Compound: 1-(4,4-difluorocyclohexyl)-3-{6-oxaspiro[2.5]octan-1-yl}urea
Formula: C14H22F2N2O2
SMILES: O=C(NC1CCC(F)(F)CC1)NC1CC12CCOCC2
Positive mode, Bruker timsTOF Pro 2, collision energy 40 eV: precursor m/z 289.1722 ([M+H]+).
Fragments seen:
67.0548:2 77.0389:11 79.0546:13 81.0703:34 82.0655:15 83.0494:4 83.0861:3 91.0549:12 93.0705:19 95.0731:3 98.0974:6 99.0614:18 100.0754:2 110.0971:19 111.0815:100 128.1080:34
CCS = 168.7
